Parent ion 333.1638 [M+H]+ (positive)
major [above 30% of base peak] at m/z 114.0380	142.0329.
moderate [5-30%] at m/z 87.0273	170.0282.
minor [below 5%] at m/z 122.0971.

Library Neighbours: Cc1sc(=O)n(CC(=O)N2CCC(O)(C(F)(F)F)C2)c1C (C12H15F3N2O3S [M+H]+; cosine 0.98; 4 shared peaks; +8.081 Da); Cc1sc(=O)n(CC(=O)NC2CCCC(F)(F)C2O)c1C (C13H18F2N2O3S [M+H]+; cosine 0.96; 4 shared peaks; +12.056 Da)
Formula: C18H24N2O2S
Groups: amide; benzene ring; thiazole
Smiles: Cc1ccc(C)c(N(C(=O)Cn2c(C)c(C)sc2=O)C(C)C)c1
Name: 2-(4,5-dimethyl-2-oxo-2,3-dihydro-1,3-thiazol-3-yl)-N-(2,5-dimethylphenyl)-N-(propan-2-yl)acetamide
Instrument: Bruker timsTOF Pro 2
Collision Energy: 40 eV
Ccs: 175.8
